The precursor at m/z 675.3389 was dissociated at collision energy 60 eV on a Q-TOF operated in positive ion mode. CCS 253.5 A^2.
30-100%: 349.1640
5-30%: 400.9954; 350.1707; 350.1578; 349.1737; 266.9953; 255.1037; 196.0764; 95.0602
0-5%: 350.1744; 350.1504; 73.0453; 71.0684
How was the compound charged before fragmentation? [2M+Na]+
Suggest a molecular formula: C18H22N4O2
Precursor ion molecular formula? C36H44N8NaO4+
Double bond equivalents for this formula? 10
Which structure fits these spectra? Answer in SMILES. CC(=O)N1CCc2ccccc2C1CC(=O)NCc1cncn1C
